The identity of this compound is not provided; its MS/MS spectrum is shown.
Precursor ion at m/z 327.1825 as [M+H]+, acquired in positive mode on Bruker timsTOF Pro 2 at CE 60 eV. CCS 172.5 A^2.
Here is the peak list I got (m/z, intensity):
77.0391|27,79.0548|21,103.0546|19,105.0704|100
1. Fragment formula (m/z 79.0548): C6H7+
2. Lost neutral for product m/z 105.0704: C10H14N4O2
3. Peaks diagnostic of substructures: 77.0391 = phenyl
4. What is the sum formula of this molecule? C18H22N4O2
5. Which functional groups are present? amide; secondary amine; benzene ring; pyrrolidine
6. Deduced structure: Cc1ccccc1CNC(=O)Cc1noc(C23CCC2CNC3)n1
